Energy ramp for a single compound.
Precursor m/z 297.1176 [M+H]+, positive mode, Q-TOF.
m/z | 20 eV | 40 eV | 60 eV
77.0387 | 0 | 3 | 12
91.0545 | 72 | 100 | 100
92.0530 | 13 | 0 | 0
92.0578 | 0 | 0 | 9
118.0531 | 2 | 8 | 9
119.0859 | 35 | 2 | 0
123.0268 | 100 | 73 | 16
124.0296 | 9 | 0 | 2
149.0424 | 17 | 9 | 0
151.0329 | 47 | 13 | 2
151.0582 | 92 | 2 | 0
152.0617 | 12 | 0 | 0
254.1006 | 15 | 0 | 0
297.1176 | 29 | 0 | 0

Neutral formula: C16H16N4S. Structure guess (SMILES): c1(CCCSc2nnnn2-c2ccccc2)ccccc1.
